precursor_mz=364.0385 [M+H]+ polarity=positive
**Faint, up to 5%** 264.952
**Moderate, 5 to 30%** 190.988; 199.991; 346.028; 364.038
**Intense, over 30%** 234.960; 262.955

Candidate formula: C15H13ClF3NO2S. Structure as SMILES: CC1(O)CCN(C(=O)c2sc3cc(C(F)(F)F)ccc3c2Cl)C1. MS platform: Bruker timsTOF Pro 2. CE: 20/40/60 eV combined. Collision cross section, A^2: 176.4.
